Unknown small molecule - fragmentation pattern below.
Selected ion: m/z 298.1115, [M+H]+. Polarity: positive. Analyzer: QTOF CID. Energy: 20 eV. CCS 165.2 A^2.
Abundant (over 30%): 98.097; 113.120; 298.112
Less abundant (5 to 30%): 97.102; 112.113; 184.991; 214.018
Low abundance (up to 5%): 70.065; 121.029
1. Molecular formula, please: C14H19NO4S
2. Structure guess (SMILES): CC1CC(C)CN(S(=O)(=O)c2cccc(C(=O)O)c2)C1
